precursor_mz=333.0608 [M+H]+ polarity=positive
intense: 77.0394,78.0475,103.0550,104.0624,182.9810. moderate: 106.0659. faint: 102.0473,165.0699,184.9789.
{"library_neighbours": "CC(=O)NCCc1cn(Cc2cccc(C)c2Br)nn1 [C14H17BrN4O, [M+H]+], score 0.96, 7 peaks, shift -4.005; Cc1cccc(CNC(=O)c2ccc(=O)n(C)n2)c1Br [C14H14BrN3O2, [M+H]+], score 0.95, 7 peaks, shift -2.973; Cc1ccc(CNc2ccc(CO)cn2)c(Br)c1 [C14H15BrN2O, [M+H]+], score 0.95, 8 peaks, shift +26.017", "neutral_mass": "332.0524", "formula": "C16H17BrN2O", "fragments": "182.9810 C8H8Br+; 106.0659 C7H8N+; 104.0624 C8H8+; 103.0550 C8H7+; 102.0473 C8H6+; 78.0475 C6H6+; 77.0394 C6H5+", "rdbe": "9", "smiles": "c1ccccc1C(NCc1cccc(C)c1Br)C(N)=O", "instrument": "Bruker timsTOF Pro 2", "collision_energy": "60 eV", "ccs": "164.8"}
